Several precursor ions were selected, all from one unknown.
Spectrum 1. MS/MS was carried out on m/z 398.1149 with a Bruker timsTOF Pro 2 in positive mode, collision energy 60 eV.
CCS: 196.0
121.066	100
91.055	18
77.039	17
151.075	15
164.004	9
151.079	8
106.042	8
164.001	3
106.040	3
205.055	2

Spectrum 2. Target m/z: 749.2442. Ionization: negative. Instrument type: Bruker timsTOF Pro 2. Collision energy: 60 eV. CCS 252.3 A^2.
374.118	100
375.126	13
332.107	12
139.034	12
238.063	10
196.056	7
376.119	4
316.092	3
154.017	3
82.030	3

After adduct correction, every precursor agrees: 375.1257 from 398.1149 as [M+Na]+; 375.1257 from 749.2442 as [2M-H]-.
Formula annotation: C18H21N3O4S
What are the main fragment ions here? from the [2M-H]- precursor, 374.118 C18H20N3O4S-; 139.034 C6H7N2S-
Best-matching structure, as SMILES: COc1ccc(CN(C(=O)c2csc(NC(C)=O)n2)C2CC2)c(OC)c1
